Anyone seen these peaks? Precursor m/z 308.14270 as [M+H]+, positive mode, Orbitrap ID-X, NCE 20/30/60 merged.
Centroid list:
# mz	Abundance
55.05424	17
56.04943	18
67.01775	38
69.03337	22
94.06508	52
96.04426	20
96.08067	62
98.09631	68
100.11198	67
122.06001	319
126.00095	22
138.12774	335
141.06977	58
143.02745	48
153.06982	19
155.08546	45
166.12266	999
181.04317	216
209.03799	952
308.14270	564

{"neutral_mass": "307.1354", "precursor_ion": "C15H22N3O2S+", "fragments": "209.03799 C9H9N2O2S+, 181.04317 C8H9N2OS+, 166.12266 C10H16NO+, 138.12774 C9H16N+, 122.06001 C7H8NO+", "formula": "C15H21N3O2S", "rdbe": "7", "groups": "amide, thioether, piperidine, pyrimidine", "smiles": "Cc1cnc2n(c1=O)C(CC(=O)N1CCC(C)CC1)CS2"}
